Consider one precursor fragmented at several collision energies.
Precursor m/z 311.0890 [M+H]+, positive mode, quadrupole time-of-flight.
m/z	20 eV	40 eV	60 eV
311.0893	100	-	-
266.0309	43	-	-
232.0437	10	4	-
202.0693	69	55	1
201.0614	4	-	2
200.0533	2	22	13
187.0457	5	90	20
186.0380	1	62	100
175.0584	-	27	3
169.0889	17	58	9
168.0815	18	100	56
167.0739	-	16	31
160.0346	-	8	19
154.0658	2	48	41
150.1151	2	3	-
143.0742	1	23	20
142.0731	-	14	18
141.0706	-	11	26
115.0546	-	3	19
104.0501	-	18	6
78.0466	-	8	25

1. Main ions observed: 266.0309 C12H12NO2S2+; 115.0546 C9H7+; 104.0501 C7H6N+; 78.0466 C6H6+
2. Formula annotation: C14H18N2O2S2
3. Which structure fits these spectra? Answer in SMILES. Cc1ccc(S(=O)(=O)Nc2cccc(CN(C)C)c2)s1
4. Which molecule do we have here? N-{3-[(dimethylamino)methyl]phenyl}-5-methylthiophene-2-sulfonamide
